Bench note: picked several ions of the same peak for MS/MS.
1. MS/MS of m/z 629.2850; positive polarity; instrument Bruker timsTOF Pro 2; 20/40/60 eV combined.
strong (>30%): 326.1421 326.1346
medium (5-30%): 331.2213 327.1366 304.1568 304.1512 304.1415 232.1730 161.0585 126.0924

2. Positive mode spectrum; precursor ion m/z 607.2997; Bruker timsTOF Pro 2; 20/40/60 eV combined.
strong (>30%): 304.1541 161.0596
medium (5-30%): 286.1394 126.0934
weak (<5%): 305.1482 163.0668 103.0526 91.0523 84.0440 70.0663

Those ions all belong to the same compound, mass 303.1479 from 629.2850 as [2M+Na]+, 303.1462 from 607.2997 as [2M+H]+.
{"formula": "C17H21NO4", "fragments": "from the [2M+Na]+ precursor, 326.1346 C17H21NNaO4+, 161.0585 C8H10NaO2+, 126.0924 C7H12NO+", "smiles": "CC(CN(C(=O)c1ccc2c(c1)CCOC2)C1CC1)C(=O)O"}
